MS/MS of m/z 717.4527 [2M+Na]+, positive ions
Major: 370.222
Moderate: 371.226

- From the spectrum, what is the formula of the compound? C18H29N5O2
- Which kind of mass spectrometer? Bruker timsTOF Pro 2
- CE: 40 eV
- Collision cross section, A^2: 274.0
